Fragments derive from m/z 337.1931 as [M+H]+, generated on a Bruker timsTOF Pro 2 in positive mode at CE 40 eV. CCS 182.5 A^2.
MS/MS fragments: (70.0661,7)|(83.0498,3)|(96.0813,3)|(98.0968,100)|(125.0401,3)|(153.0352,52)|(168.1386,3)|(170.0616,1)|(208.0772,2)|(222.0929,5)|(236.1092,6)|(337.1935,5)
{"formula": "C18H25FN2O3", "groups": "amide; methoxy; tertiary amine; benzene ring; piperidine; aryl fluoride", "smiles": "COc1cccc(C(=O)NC2CCN(CC3CCOC3)CC2)c1F"}
